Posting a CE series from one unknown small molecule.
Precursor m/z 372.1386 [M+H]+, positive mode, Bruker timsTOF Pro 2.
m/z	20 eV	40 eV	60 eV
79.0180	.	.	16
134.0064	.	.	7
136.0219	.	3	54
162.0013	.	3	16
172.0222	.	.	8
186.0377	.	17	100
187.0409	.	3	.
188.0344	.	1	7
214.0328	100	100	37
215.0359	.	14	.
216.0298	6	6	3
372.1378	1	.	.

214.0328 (C12H8NOS+) rules the low-energy spectrum, and 186.0377 (C11H8NS+) rules the high-energy one.
FRAGMENTS	214.0328 C12H8NOS+, 186.0377 C11H8NS+, 136.0219 C7H6NS+, 79.0180 C5H3O+
FORMULA	C19H21N3O3S
SMILES	O=C(CCNCc1ccc(-c2nc3ccccc3s2)o1)N1CCOCC1
NAME	3-({[5-(1,3-benzothiazol-2-yl)furan-2-yl]methyl}amino)-1-(morpholin-4-yl)propan-1-one
